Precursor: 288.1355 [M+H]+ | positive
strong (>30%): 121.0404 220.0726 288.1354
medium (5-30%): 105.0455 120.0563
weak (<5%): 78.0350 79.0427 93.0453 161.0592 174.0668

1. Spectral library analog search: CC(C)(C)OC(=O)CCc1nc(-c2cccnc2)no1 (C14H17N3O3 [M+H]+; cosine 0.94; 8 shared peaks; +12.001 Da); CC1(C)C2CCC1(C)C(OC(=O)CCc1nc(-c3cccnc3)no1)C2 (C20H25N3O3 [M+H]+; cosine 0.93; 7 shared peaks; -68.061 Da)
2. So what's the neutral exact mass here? 287.1270
3. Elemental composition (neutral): C15H17N3O3
4. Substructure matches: ester; pyridine
5. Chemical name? cyclopentyl 3-[3-(pyridin-3-yl)-1,2,4-oxadiazol-5-yl]propanoate
6. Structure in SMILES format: O=C(CCc1nc(-c2cccnc2)no1)OC1CCCC1
7. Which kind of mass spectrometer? Bruker timsTOF Pro 2
8. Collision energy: 20/40/60 eV combined
